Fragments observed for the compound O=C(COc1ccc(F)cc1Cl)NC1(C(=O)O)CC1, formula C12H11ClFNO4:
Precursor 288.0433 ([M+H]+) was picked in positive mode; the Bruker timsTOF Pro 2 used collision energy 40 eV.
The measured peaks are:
Large at m/z 97.053 [C5H7NO+],159.001 [C7H5ClFO+].
Medium at m/z 95.031 [C6H4F+],111.000 [C6H4Cl+],128.992 [C6H3ClF+],130.054,130.068,131.006 [C6H5ClF+],133.046,150.072,159.008,206.061.
Small at m/z 148.055,156.988 [C7H3ClFO+],189.055.
